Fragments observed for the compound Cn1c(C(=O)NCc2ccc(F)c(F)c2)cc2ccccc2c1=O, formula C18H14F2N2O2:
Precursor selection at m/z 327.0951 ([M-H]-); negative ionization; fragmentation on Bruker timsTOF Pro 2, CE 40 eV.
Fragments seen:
103.0556=74
113.0201=83 C6H3F2-
115.0422=156 C8H5N-
128.0506=154 C9H6N-
130.0659=31 C9H8N-
131.0497=50
143.0378=130 C9H5NO-
158.0611=999 C10H8NO-
168.0268=27 C8H4F2NO-
Ion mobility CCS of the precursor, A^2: 176.9
